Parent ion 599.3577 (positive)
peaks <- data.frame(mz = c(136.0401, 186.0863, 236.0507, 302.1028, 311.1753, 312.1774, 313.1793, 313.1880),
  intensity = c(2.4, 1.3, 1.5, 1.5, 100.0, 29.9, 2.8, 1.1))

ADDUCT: [2M+Na]+
NEUTRAL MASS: 288.1838
FORMULA: C17H24N2O2
PRECURSOR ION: C34H48N4NaO4+
GROUPS: amide, benzene ring, piperidine
SMILES: CC1CCC(C(N)=O)CN1C(=O)CCCc1ccccc1
NAME: 6-methyl-1-(4-phenylbutanoyl)piperidine-3-carboxamide
INSTRUMENT: Bruker timsTOF Pro 2
COLLISION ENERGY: 60 eV
CCS: 243.2
